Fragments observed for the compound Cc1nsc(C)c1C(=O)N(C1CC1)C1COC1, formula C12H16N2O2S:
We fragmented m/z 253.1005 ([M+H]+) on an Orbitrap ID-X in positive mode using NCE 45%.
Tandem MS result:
253.101; I=15 "C12H17N2O2S+" | 181.043; I=26 "C8H9N2OS+" | 153.048; I=11 "C7H9N2S+" | 147.066; I=10 | 140.016; I=100 "C6H6NOS+" | 139.032; I=24 "C6H7N2S+" | 98.990; I=17 | 41.038; I=22 "C3H5+"
